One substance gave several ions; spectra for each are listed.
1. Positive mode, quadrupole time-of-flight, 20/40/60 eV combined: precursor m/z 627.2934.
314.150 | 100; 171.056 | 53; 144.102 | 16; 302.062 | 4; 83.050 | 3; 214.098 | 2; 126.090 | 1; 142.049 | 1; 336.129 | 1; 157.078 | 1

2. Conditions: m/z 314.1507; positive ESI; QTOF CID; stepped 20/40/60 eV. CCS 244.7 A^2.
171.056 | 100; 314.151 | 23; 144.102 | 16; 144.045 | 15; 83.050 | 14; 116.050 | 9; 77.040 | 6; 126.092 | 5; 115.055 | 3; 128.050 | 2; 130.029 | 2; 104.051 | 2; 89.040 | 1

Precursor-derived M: 313.1431 from 627.2934 as [2M+H]+; 313.1434 from 314.1507 as [M+H]+.
{"formula": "C17H19N3O3", "fragments": "from the [M+H]+ precursor, 171.056 C10H7N2O+, 144.102 C7H14NO2+, 126.092 C7H12NO+, 83.050 C5H7O+, 77.040 C6H5+", "smiles": "O=C(c1c[nH]nc1-c1ccccc1)N1CCOC2(CCOC2)C1"}
